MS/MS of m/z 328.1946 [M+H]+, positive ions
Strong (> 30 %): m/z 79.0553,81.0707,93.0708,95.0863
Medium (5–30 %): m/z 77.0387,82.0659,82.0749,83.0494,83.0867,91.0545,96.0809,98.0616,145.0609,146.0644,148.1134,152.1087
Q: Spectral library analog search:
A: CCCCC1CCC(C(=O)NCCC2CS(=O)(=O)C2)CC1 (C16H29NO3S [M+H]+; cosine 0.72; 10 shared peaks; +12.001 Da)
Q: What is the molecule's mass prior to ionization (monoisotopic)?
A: 327.1868
Q: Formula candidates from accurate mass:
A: C17H29NO3S (+1.6 ppm), C15H26FN5S (-6.0 ppm), C14H31Cl2N3O (+8.9 ppm); 24 CHNOPSFCl formulas within 10 ppm
Q: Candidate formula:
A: C17H29NO3S
Q: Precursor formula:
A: C17H30NO3S+
Q: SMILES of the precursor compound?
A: C1CCCCC1CC(CC)C(=O)N1CC(C2CS(=O)(=O)C2)C1
Q: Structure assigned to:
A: 3-{1-[2-(cyclohexylmethyl)butanoyl]azetidin-3-yl}-1lambda6-thietane-1,1-dione
Q: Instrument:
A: Bruker timsTOF Pro 2
Q: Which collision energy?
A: 60 eV
Q: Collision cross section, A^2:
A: 182.5
